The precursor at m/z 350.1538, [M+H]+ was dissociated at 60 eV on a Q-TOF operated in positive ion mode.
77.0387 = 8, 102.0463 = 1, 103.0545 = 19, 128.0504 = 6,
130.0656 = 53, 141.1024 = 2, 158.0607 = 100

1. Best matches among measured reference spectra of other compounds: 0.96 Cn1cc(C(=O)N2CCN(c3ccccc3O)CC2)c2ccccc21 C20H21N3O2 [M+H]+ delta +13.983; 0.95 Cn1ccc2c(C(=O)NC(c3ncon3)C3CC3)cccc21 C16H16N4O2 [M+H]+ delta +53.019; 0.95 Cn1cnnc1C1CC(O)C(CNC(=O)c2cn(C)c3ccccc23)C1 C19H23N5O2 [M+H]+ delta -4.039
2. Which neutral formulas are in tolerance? C17H23N3O3S (+1.5 ppm), C12H18F3N7O2 (-2.5 ppm), C13H27F3NO2PS (+3.7 ppm); 61 CHNOPSFCl formulas within 10 ppm
3. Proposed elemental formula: C17H23N3O3S
4. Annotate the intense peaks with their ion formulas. 158.0607 C10H8NO+; 130.0656 C9H8N+; 128.0504 C9H6N+; 77.0387 C6H5+
5. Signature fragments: 130.0656 = indolylmethyl (quinolinium), 77.0387 = phenyl
6. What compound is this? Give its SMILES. Cn1cc(C(=O)N2CCCCC2CNS(C)(=O)=O)c2ccccc21
